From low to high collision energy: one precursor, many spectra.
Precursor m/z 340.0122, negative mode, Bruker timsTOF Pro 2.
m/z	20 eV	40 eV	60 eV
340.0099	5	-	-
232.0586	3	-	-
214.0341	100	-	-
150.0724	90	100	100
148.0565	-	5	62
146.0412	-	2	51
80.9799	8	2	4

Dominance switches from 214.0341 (C9H9FNO2S-) to 150.0724 (C9H9FN-) across the collision energy range.
By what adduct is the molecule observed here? [M-H]-
Dominant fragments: 214.0341 C9H9FNO2S-, 150.0724 C9H9FN-, 148.0565 C9H7FN-
Top-ranked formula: C14H12FNO4S2
Structure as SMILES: O=C(O)c1csc(S(=O)(=O)N2CCCc3ccc(F)cc32)c1
